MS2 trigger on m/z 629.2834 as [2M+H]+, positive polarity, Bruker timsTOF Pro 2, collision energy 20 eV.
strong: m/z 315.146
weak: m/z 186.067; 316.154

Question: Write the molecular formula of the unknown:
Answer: C16H18N4O3
Question: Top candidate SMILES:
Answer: Cc1cc(-n2cncn2)ccc1C(=O)NC1(C(=O)O)CCCC1
